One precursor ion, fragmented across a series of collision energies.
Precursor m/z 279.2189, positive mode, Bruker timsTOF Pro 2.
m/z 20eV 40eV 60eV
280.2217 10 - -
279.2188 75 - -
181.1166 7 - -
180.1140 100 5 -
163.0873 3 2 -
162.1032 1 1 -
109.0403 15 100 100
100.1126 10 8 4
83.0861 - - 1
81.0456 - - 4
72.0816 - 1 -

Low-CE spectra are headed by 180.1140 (C9H14N3O+); high-CE spectra are headed by 109.0403 (C5H5N2O+).
{"adduct": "[M+H]+", "fragments": "180.1140 C9H14N3O+; 109.0403 C5H5N2O+; 100.1126 C6H14N+", "formula": "C15H26N4O", "smiles": "C(NC(=O)c1n[nH]cc1C)C(C)(C)N1CCCC(C)C1", "name": "4-methyl-N-[2-methyl-2-(3-methylpiperidin-1-yl)propyl]-1H-pyrazole-3-carboxamide"}
